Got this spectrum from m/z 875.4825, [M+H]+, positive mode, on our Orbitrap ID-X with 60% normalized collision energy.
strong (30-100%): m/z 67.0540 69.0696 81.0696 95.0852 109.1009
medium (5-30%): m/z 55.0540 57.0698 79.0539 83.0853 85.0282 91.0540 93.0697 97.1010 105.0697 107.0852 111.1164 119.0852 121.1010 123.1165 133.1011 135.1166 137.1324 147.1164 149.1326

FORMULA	C40H74O20
PRECURSOR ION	C40H75O20+
CLASS	Lipids and lipid-like molecules > Fatty Acyls > Fatty acyl glycosides
SMILES	CC(CCCCCC(CCCCCCCCCCCC(CC(=O)O)OC1OC(CO)C(O)C(O)C1O)OC1OC(CO)C(O)C(O)C1O)OC1OC(CO)C(O)C(O)C1O
